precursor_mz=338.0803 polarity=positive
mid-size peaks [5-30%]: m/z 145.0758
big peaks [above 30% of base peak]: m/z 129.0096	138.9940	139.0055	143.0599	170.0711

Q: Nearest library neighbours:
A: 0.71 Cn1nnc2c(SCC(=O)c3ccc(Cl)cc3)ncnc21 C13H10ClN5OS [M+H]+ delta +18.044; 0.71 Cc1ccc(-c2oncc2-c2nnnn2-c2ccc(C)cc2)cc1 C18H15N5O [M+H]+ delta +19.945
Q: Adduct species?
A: [M+H]+
Q: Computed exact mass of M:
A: 337.0730
Q: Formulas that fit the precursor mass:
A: C17H12ClN5O (0.0 ppm), C10H11F4N7S (-0.8 ppm), C17H11F4NO2 (+1.3 ppm), C20H13F2NS (-1.9 ppm), C14H12F5NO3 (-2.1 ppm); 47 CHNOPSFCl formulas within 5 ppm
Q: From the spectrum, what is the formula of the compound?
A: C17H12ClN5O
Q: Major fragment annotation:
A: 138.9940 C7H4ClO+
Q: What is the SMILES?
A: Cc1ccc(-n2nnnc2C(C#N)C(=O)c2cccc(Cl)c2)cc1
Q: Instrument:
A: Orbitrap ID-X
Q: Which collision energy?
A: NCE 60
